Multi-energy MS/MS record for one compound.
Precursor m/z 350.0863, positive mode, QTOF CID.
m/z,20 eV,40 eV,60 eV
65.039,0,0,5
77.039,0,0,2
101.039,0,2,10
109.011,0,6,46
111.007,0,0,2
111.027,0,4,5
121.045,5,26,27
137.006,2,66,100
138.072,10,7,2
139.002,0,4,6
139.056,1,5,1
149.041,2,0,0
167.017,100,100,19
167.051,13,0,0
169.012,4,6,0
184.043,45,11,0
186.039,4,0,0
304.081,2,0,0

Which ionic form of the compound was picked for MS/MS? [M+H]+. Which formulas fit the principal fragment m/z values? 167.051 C9H8FO2+, 121.045 C8H6F+, 109.011 C6H5S+. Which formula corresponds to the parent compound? C17H16FNO4S. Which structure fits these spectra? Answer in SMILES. CC(NC(=O)c1cc2c(s1)CCOC2)(C(=O)O)c1ccc(F)cc1. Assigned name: 2-(4-fluorophenyl)-2-({4H,6H,7H-thieno[3,2-c]pyran-2-yl}formamido)propanoic acid.
